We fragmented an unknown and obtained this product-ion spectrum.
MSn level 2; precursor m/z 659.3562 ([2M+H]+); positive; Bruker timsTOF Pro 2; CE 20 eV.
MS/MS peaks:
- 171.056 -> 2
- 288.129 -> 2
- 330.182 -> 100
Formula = C18H23N3O3
Smiles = CC(C)OCC1CN(C(=O)c2ccccc2-c2cn[nH]c2)CCO1
Name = 2-[(propan-2-yloxy)methyl]-4-[2-(1H-pyrazol-4-yl)benzoyl]morpholine
